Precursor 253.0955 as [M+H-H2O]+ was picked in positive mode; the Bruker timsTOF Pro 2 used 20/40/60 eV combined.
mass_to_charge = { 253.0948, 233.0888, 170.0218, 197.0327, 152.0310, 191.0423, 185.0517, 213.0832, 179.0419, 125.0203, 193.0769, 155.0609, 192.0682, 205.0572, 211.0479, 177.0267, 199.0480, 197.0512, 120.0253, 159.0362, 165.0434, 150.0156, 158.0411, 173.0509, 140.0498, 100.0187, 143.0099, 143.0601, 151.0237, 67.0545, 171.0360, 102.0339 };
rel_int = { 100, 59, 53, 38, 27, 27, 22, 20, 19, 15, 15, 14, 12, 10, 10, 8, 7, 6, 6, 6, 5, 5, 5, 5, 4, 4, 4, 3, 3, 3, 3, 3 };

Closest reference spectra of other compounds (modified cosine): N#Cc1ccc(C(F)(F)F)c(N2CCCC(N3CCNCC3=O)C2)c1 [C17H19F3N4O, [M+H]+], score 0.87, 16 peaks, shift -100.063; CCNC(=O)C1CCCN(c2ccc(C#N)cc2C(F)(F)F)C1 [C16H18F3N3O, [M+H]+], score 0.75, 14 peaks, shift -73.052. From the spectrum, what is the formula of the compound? C13H13F3N2O. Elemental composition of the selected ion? C13H12F3N2+. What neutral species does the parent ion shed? FH (hydrogen fluoride) to 233.0888. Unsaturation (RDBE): 7. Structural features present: alcohol; aniline nitrogen; nitrile; benzene ring; trifluoromethyl. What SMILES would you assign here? C(Nc1cc(C#N)ccc1C(F)(F)F)C(O)C1CC1.
